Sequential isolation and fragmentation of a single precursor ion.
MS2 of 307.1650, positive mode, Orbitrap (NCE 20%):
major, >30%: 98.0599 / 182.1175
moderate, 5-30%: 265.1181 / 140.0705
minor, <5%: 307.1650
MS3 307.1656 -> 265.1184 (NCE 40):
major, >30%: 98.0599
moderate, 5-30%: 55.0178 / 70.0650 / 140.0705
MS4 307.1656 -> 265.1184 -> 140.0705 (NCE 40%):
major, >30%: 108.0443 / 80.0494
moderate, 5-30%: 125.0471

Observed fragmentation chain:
C16H23N2O4+ -(C3H6)-> C13H17N2O4+ -(C6H7NO2)-> C7H10NO2+
adduct: [M+H]+
formula: C16H22N2O4
smiles: COc1cc(NC(=O)C2CCCC(=O)N2)ccc1OC(C)C
